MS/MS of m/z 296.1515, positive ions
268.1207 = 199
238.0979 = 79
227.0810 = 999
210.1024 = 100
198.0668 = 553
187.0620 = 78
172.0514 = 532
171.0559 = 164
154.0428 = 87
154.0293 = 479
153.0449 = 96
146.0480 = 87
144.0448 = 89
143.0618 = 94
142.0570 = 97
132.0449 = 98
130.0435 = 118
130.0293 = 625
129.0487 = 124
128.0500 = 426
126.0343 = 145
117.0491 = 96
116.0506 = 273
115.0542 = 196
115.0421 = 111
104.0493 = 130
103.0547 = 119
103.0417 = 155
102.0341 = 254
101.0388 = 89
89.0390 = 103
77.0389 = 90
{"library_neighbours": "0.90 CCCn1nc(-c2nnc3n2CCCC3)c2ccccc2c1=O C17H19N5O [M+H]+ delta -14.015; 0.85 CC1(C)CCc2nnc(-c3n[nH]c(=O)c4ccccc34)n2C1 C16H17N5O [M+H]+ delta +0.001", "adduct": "[M+H]+", "neutral_mass": "295.1433", "formula": "C16H17N5O", "smiles": "C1CCn2c(nnc2-c2nn(CC)c(=O)c3ccccc23)C1", "instrument": "Bruker timsTOF Pro 2", "collision_energy": "60 eV", "ccs": "171.5"}
